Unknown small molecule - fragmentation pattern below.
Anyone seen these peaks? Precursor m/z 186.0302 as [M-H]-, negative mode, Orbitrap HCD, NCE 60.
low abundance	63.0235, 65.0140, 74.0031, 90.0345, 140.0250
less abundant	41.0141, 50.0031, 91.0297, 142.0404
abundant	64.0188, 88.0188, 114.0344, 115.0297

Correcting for [M-H]-, the parent compound comes out at 186.0302 + 1.0073 = 187.0375 Da.
Only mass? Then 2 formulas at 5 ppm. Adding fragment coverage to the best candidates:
C6H9ClF3N -0.5 ppm, 0%
C9H5N3O2 -3.7 ppm, 100%
Since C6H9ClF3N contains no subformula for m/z 115.0297, and C9H5N3O2 yields C7H3N2-, the latter is preferred.
Preferred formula C9H5N3O2 -- -3.7 ppm, RDBE 9, strongest fragment support.
Fragment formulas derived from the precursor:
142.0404 C8H4N3-, loss of carbon dioxide (CO2)
140.0250 C8H2N3-, loss of formic acid (or H2O + CO) (CH2O2)
115.0297 C7H3N2-, loss of C2HNO2
Result: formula C9H5N3O2, SMILES N#Cc1ccn2ncc(C(=O)O)c2c1
